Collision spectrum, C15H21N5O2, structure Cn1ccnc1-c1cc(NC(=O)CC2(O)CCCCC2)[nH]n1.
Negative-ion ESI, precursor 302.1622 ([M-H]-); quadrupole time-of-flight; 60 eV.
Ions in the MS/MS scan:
81.045 , 7.5
91.029 , 3.4
107.035 , 22.4
118.040 , 20.6
119.048 , 3.6
147.055 , 82.1
162.078 , 100.0
CCS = 202.3
